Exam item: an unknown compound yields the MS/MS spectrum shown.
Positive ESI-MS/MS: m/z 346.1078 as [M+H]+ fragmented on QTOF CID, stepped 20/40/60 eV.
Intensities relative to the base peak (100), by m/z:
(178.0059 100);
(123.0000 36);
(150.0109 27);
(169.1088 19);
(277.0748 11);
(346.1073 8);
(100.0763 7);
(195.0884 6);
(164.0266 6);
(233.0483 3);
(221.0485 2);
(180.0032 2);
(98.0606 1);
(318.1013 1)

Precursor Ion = C16H17ClN5O2+
Fragments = 277.0748 C14H14ClN2O2+; 178.0059 C9H5ClNO+; 169.1088 C7H13N4O+; 150.0109 C8H5ClN+; 100.0763 C5H10NO+
Formula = C16H16ClN5O2
Rdbe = 11
Smiles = O=C(c1cc2cc(Cl)ccc2[nH]1)N1CCOC(Cn2ccnn2)C1
